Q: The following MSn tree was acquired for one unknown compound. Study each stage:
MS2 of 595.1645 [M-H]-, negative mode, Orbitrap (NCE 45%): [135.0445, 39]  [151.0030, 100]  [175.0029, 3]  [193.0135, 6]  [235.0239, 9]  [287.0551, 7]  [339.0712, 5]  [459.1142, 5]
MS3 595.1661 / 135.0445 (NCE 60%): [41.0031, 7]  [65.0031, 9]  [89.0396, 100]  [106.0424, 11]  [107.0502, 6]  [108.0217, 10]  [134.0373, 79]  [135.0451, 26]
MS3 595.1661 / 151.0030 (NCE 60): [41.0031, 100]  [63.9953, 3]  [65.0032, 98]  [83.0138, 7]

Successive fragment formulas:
C27H31O15-, minus C19H24O13 gives C8H7O2-
C27H31O15-, minus C20H28O11 gives C7H3O4-
formula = C27H32O15
class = Phenylpropanoids and polyketides / Flavonoids
np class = Shikimates and Phenylpropanoids; Flavonoids
smiles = CC1OC(OC2C(Oc3cc(O)c4c(c3)OC(c3ccc(O)c(O)c3)CC4=O)OC(CO)C(O)C2O)C(O)C(O)C1O
name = Neoeriocitrin
